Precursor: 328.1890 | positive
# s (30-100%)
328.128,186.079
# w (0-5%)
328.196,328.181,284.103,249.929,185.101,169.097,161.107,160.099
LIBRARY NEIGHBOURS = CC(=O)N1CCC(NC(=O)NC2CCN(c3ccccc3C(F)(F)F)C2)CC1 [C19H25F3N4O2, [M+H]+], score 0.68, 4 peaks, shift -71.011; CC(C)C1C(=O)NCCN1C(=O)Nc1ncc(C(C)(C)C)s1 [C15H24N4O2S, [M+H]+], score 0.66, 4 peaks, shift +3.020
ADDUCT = [M]+
CANDIDATE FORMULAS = C14H29FO7 (-0.6 ppm), C18H24N4O2 (-1.2 ppm), C10H26ClFN8O (-2.0 ppm); 17 CHNOPSFCl formulas within 5 ppm
FORMULA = C18H24N4O2
FRAGMENTS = 186.079 C11H10N2O+
INSTRUMENT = Orbitrap ID-X
COLLISION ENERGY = 20% (normalized)
